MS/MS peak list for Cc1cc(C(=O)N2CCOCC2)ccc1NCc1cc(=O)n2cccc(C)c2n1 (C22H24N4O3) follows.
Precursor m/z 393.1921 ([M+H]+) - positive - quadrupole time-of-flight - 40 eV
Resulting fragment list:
Ion m/z  Intensity
114.056  10
134.061  56
145.077  17
146.084  24
160.041  3
173.072  100
198.056  10
219.113  5
250.135  9
260.120  5
264.114  3
278.130  10
285.124  15
306.125  98
351.182  3
393.193  5
CCS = 198.5
